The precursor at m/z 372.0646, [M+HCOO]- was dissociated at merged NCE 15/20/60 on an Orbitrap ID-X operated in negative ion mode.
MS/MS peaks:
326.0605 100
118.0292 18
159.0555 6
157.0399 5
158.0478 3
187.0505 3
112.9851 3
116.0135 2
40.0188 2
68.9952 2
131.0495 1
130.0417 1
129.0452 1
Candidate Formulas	C9H16ClFN5O3P (+0.2 ppm), C10H14N7O2PS (-1.0 ppm), C8H12ClF2N7O3 (+1.8 ppm), C16H13N3O3S (-4.2 ppm); 36 CHNOPSFCl formulas within 5 ppm
Formula	C16H13N3O3S
Precursor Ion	C17H14N3O5S-
Smiles	O=C(NCc1ccsc1)c1cc(-c2ccc3c(c2)OCO3)n[nH]1
